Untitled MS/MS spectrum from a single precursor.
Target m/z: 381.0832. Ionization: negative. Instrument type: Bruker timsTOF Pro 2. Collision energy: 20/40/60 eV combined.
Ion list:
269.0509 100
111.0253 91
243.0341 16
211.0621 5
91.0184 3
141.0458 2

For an [M-H]- ion, the uncharged species has mass 381.0832 + 1.0073 = 382.0905 Da.
Mass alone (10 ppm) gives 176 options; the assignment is C19H15FN4O2S, error +1.3 ppm, RDBE 14.
Fragments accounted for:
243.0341 C11H7N4OS-, loss of C8H7FO
211.0621 C11H7N4O-, loss of C8H7FOS
111.0253 C6H4FO-, loss of C13H10N4OS
91.0184 C6H3O-, loss of C13H11FN4OS
Annotated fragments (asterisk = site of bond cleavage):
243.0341 *Sc1nc2c(cnn2-c2ccccc2)c(=O)[nH]1
211.0621 *c1nc2c(cnn2-c2ccccc2)c(=O)[nH]1
111.0253 *Oc1ccccc1F
91.0184 *Oc1ccccc1*
Thus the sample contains 6-{[2-(2-fluorophenoxy)ethyl]sulfanyl}-1-phenyl-1H,4H,5H-pyrazolo[3,4-d]pyrimidin-4-one (C19H15FN4O2S), drawn as O=c1[nH]c(SCCOc2ccccc2F)nc2c1cnn2-c1ccccc1.
